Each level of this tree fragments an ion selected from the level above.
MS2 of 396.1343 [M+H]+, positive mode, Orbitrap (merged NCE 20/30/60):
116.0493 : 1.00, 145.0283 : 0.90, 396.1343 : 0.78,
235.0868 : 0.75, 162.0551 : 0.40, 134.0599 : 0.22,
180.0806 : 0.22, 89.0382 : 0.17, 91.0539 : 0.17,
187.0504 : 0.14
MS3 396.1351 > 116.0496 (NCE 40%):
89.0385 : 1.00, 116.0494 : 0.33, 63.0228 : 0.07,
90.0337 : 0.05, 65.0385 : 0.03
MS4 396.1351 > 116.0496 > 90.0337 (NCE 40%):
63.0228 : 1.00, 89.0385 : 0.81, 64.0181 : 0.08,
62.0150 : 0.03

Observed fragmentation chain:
C24H18N3O3+ -(C16H12N2O3)-> C8H6N+ -(C2H2)-> C6H4N+
{"formula": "C24H17N3O3", "smiles": "N#Cc1ccccc1COc1ccc(C=NNC(=O)c2cc3ccccc3o2)cc1"}
